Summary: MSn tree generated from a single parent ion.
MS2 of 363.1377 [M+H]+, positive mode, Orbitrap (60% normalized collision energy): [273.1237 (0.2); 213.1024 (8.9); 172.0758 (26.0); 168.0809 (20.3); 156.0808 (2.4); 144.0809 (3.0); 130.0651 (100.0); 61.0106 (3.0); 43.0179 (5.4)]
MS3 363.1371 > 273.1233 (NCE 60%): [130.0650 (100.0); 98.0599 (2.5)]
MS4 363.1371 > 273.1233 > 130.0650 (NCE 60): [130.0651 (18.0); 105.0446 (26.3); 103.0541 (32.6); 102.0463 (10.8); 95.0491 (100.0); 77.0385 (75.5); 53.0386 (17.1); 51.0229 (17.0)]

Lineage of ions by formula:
C18H23N2O4S+ -(C3H6OS)-> C15H17N2O3+ -(C6H9NO3)-> C9H8N+
State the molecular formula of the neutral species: C18H22N2O4S. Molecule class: Organic acids and derivatives > Carboxylic acids and derivatives > Amino acids, peptides, and analogues. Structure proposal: CC(=O)c1cn(CC(=O)NC(CCSC)C(=O)OC)c2ccccc12.
